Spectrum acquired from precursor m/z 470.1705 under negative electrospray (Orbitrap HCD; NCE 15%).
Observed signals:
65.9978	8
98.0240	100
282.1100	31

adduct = [M-H]-
formula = C25H24F3N3O3
smiles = COC(=O)C1=C(N)N(c2cccc(C(F)(F)F)c2)C2=C(C(=O)CC(C)(C)C2)C1c1cccnc1
